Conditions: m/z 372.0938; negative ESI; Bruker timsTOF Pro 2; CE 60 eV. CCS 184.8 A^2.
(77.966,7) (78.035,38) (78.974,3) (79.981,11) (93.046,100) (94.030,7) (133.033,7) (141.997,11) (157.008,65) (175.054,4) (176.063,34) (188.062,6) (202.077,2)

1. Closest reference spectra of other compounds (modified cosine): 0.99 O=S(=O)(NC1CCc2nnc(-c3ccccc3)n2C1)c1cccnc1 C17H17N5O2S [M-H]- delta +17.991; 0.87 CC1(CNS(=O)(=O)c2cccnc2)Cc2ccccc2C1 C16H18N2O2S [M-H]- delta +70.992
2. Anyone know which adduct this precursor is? [M-H]-
3. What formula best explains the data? C17H16FN5O2S
4. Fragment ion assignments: 157.008 C5H5N2O2S-, 93.046 C5H5N2-, 78.035 C5H4N-
5. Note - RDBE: 12
6. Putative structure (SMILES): O=S(=O)(NC1CCc2nnc(-c3ccc(F)cc3)n2C1)c1cccnc1
